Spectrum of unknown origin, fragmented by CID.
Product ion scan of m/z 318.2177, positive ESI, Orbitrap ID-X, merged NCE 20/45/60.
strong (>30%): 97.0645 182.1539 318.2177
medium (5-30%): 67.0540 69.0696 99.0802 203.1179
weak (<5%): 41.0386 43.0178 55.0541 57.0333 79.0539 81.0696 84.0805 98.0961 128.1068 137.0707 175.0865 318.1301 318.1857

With [M+H]+ as the ion type, we get M = 318.2177 - 1.0073 = 317.2104.
Note: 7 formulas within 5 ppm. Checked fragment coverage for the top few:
C18H27N3O2 +0.3 ppm, 100%
C15H28FN3O3 -3.3 ppm, 93%
C16H32NO3P -4.9 ppm, 93%
Record: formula C18H27N3O2; mass accuracy +0.3 ppm; RDBE 7; chosen by fragment support.
Fragment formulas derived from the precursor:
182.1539 C11H20NO+, loss of C7H8N2O
99.0802 C6H11O+, loss of C12H17N3O
97.0645 C6H9O+, loss of C12H19N3O
69.0696 C5H9+, loss of C13H19N3O2
67.0540 C5H7+, loss of C13H21N3O2
Give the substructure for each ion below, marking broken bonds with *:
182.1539 *C1CCN(CC2CCOCC2)CC1
99.0802 *CC1CCOCC1
97.0645 *CC1CCOCC1
What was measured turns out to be O=c1ccc(C2CC2)nn1C1CCN(CC2CCOCC2)CC1, i.e. C18H27N3O2.
